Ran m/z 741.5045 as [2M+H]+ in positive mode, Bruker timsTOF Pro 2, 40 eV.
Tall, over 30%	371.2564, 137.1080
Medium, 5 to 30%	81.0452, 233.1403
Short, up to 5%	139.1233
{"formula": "C20H30N6O", "smiles": "CC(C)(C)n1cc(CN2CCN(C(=O)c3[nH]nc4c3CCCC4)CC2)cn1"}
